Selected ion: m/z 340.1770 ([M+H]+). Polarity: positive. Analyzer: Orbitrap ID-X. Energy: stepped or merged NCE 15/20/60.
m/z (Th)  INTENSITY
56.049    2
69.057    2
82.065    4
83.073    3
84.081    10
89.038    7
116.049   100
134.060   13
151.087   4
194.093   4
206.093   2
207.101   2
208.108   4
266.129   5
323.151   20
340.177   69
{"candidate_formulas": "C10H23ClFN9O (-0.3 ppm), C18H21N5O2 (+0.6 ppm), C10H22F5N5O2 (+1.1 ppm), C14H26FNO7 (+1.2 ppm), C15H25ClF3N3 (+2.4 ppm); 17 CHNOPSFCl formulas within 5 ppm", "formula": "C18H21N5O2", "fragments": "323.151 C18H19N4O2+, 116.049 C8H6N+, 84.081 C5H10N+", "neutral_losses": "H3N (ammonia) to 323.151", "class": "Benzene and substituted derivatives / Benzonitriles", "smiles": "Cn1c(=O)cc(N2CCCC(N)C2)n(Cc2ccccc2C#N)c1=O", "name": "Alogliptin"}
